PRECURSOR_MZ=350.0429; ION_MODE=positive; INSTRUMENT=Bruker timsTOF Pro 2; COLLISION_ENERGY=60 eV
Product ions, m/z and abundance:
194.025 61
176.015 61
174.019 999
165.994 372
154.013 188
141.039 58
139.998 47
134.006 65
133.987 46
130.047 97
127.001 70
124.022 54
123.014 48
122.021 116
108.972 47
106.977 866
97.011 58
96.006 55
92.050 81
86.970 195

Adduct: [M+H]+
Formula: C12H10F3N3O4S
Smiles: CCC(NC(=O)c1ccc([N+](=O)[O-])o1)c1nc(C(F)(F)F)cs1
Name: 5-nitro-N-{1-[4-(trifluoromethyl)-1,3-thiazol-2-yl]propyl}furan-2-carboxamide
